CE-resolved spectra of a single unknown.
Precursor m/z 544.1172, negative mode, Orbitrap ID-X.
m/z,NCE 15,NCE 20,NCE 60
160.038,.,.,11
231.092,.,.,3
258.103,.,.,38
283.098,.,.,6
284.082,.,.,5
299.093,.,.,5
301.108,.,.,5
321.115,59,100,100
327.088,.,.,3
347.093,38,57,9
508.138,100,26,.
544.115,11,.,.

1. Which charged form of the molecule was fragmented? [M+Cl]-
2. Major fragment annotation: 508.138 C26H18F4N5O2-, 160.038 C7H5F3N-
3. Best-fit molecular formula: C26H19F4N5O2
4. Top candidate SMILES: Cc1cnc(-c2ccc(-c3ccc(NC(=O)Nc4cccc(C(F)(F)F)c4)cc3F)c3c2C(=O)NC3)[nH]1
